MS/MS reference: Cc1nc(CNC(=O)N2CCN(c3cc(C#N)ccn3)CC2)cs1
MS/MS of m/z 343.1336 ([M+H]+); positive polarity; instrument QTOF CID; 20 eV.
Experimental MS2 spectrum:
343.134/12 C16H19N6OS+ | 189.114/44 C10H13N4+ | 157.024/5 | 155.028/100 C6H7N2OS+ | 146.072/3 C8H8N3+ | 127.123/3 | 112.022/30 C5H6NS+
CCS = 182.5
